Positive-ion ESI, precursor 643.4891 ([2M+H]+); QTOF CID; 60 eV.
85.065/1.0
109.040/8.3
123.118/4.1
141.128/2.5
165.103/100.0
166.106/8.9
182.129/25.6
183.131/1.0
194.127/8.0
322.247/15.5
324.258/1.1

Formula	C18H31N3O2
Precursor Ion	C36H63N6O4+
Fragments	322.247 C18H32N3O2+, 194.127 C10H16N3O+, 182.129 C9H16N3O+, 165.103 C9H13N2O+, 123.118 C9H15+, 109.040 C5H5N2O+
Smiles	CCC(C)n1nc(C(=O)NCC2CCCOC2C(C)C)cc1C
Name	1-(butan-2-yl)-5-methyl-N-{[2-(propan-2-yl)oxan-3-yl]methyl}-1H-pyrazole-3-carboxamide
